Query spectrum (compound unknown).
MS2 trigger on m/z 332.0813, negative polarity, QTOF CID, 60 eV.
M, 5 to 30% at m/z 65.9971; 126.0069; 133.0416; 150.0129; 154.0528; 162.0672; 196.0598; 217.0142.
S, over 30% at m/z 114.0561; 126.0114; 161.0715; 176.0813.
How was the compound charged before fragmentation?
[M-H]-
MONOISOTOPIC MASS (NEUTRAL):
333.0880
Formula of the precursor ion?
C16H15ClN3O3-
Major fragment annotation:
176.0813 C9H10N3O-; 162.0672 C8H8N3O-; 161.0715 C9H9N2O-; 133.0416 C7H5N2O-; 114.0561 C5H8NO2-; 65.9971 C3NO-
m/z 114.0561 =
C5H8NO2-
How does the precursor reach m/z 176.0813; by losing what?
C7H5ClO2
Identify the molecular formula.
C16H16ClN3O3
Structural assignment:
Cc1c(C(=O)N2CCCC2C(=O)O)cnn1-c1cccc(Cl)c1
